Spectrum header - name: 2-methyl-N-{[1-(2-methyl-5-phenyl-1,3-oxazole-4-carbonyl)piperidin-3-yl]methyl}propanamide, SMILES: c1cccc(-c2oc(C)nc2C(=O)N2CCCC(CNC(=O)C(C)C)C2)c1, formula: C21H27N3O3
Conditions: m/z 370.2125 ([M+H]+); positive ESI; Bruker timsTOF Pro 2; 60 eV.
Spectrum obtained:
| m/z | rel. int. |
|---|---|
| 186.055 | 29 |
| 158.061 | 22 |
| 130.066 | 61 |
| 105.034 | 100 |
| 103.055 | 35 |
| 98.097 | 4 |
| 96.081 | 2 |
| 89.039 | 3 |
| 77.039 | 24 |
Ion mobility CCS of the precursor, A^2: 190.1
